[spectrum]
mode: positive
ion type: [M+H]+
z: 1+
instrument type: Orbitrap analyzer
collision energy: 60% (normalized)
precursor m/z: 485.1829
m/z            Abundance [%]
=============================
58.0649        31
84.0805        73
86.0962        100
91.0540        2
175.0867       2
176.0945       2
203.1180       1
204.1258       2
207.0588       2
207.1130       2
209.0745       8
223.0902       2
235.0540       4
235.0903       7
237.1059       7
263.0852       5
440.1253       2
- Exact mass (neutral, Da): 484.1756
- Product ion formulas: 86.0962 C5H12N+, 84.0805 C5H10N+, 58.0649 C3H8N+
- Empirical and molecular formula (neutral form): C22H27F3N4O3S
- What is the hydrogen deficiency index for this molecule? 10
- What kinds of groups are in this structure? amide; tertiary amine; thioether; benzene ring; pyrimidine; trifluoromethyl
- Please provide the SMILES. CN(C)CCCn1c2c(c(SCC(=O)Nc3ccc(OC(F)(F)F)cc3)nc1=O)CCCC2
